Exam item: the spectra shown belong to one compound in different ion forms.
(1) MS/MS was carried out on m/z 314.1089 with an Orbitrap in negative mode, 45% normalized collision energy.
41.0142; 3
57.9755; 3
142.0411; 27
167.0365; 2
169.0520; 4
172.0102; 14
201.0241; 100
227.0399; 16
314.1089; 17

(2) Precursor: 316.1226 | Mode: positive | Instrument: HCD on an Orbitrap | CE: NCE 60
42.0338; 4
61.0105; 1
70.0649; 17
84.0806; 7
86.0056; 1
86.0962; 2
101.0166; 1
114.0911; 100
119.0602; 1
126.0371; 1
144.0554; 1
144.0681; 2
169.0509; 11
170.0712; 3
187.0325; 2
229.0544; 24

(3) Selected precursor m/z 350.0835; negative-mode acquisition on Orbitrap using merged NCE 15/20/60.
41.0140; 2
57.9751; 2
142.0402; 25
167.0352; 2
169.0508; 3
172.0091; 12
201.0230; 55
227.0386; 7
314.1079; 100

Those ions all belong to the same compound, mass 315.1162 from 314.1089 as [M-H]-, 315.1153 from 316.1226 as [M+H]+, 315.1141 from 350.0835 as [M+Cl]-.
Question: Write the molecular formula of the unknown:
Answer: C15H17N5OS
Question: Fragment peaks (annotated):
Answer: from the [M+Cl]- precursor, 169.0508 C9H5N4-
Question: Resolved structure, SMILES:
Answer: c1ccc2c(c1)[nH]c1nc(SCCN3CCOCC3)nnc12
